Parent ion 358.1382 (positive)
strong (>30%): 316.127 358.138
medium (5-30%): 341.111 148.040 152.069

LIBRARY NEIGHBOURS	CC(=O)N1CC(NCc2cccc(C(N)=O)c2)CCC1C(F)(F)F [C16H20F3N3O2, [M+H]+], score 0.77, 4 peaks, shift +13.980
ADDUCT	[M+H]+
CANDIDATE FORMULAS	C16H18F3N3O3 (+2.5 ppm), C13H23Cl2F2N5 (+3.0 ppm), C14H15F4N7 (-4.4 ppm), C16H24FN3OS2 (-10.0 ppm); 76 CHNOPSFCl formulas within 10 ppm
FORMULA	C16H18F3N3O3
PRECURSOR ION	C16H19F3N3O3+
FRAGMENTS	341.111 C16H16F3N2O3+, 316.127 C14H17F3N3O2+, 152.069 C6H9F3N+
NEUTRAL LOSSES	H3N (ammonia) to 341.111, C2H2O (ketene) to 316.127
NAME	N1-[1-acetyl-6-(trifluoromethyl)piperidin-3-yl]benzene-1,3-dicarboxamide
SMILES	CC(=O)N1CC(NC(=O)c2cccc(C(N)=O)c2)CCC1C(F)(F)F
INSTRUMENT	Bruker timsTOF Pro 2
COLLISION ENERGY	20 eV
CCS	199.5
